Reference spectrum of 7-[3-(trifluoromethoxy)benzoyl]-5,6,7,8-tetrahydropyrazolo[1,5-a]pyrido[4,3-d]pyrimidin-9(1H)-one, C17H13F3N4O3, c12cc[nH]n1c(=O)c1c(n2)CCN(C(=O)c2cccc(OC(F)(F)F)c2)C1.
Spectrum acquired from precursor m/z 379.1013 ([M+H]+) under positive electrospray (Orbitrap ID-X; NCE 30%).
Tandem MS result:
peaks <- data.frame(MZ = c(174.0660, 189.0156, 379.1008, 162.0660, 146.0711, 206.0422),
  rel = c(100, 18, 12, 9, 5, 3))
